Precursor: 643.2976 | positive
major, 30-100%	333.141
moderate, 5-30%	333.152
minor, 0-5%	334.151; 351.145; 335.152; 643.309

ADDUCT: [2M+Na]+
NEUTRAL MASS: 310.1542
FORMULA: C16H18N6O
INSTRUMENT: Bruker timsTOF Pro 2
COLLISION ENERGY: stepped 20/40/60 eV
CCS: 260.0
